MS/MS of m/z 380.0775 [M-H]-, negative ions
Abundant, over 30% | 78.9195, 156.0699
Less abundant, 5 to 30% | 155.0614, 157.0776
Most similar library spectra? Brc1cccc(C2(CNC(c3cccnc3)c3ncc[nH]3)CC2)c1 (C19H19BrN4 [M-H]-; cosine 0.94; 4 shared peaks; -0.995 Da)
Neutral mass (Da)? 381.0841
What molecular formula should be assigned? C20H20BrN3
Putative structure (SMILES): Brc1cccc(C2(CNC(c3ccccc3)c3ncc[nH]3)CC2)c1
MS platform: Bruker timsTOF Pro 2
Collision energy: 60 eV
CCS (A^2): 188.9
